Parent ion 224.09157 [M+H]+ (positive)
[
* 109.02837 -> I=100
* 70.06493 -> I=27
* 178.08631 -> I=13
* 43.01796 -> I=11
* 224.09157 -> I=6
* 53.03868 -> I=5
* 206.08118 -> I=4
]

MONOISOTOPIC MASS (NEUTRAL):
223.0845
Possible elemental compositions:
C9H15F2NOS (+0.2 ppm), C11H13NO4 (-0.7 ppm), C6H14ClN5O2 (+3.1 ppm)
Molecular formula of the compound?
C11H13NO4
Structure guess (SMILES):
Cc1occc1C(=O)NC1(C(=O)O)CCC1
MS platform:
Orbitrap ID-X
Collision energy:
stepped or merged NCE 15/20/60
